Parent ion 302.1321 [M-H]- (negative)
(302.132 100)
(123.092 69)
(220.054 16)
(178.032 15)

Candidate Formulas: C10H24Cl2FN5 (+0.3 ppm), C11H21F4N3S (+0.5 ppm), C18H22ClNO (+1.3 ppm), C16H21N3OS (-3.8 ppm), C8H23ClFN7S (-4.8 ppm); 14 CHNOPSFCl formulas within 5 ppm
Formula: C16H21N3OS
Precursor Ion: C16H20N3OS-
Smiles: O=c1[nH]c(NC2CCCCC2)nc2sc3c(c12)CCCC3
Instrument: Orbitrap ID-X
Collision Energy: stepped or merged NCE 20/60
